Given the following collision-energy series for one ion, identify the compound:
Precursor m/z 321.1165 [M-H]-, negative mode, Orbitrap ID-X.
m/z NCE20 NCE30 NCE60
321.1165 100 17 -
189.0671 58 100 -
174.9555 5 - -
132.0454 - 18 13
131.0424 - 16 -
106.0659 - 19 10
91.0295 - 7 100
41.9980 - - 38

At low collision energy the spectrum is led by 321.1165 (C15H15F2N4O2-); at high energy, 91.0295 (C5H3N2-) takes over.
Formula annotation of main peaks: 189.0671 C10H9N2O2-; 132.0454 C8H6NO-; 131.0424 C5H5F2N2-; 106.0659 C7H8N-; 91.0295 C5H3N2-; 41.9980 CNO-
Deduce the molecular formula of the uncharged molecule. C15H16F2N4O2
What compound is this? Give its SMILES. CNC(=O)c1ccc(C)c(NC(=O)c2cn(C)nc2C(F)F)c1
Name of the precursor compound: 3-(difluoromethyl)-1-methyl-N-[2-methyl-5-(methylcarbamoyl)phenyl]-1H-pyrazole-4-carboxamide
